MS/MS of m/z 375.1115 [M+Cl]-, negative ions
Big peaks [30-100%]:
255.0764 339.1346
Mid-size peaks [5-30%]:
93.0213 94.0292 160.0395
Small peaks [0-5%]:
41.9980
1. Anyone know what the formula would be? C19H20N2O4
2. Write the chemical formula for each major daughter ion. 339.1346 C19H19N2O4-; 255.0764 C14H11N2O3-; 94.0292 C5H4NO-
3. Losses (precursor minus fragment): ClH (hydrogen chloride) to 339.1346
4. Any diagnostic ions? 41.9980 = cyanate
5. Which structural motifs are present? amide; ketone; benzene ring; pyridine
6. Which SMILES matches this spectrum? CC(=O)c1ccc(NC(=O)c2ccnc(OC3CCOCC3)c2)cc1
7. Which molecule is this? N-(4-acetylphenyl)-2-(oxan-4-yloxy)pyridine-4-carboxamide
8. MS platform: Orbitrap ID-X
9. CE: NCE 15/20/60 merged
